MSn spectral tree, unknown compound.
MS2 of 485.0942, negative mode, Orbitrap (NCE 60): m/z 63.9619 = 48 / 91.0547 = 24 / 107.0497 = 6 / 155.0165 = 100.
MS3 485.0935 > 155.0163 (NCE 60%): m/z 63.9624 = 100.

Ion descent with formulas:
C24H22ClN2O5S- -(C17H15ClN2O3)-> C7H7O2S-
Question: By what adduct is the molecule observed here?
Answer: [M-H]-
Question: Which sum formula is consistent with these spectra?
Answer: C24H23ClN2O5S
Question: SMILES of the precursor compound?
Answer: Cc1ccc(S(=O)(=O)N(CC(=O)Nc2ccc3c(c2)OCCO3)Cc2ccc(Cl)cc2)cc1
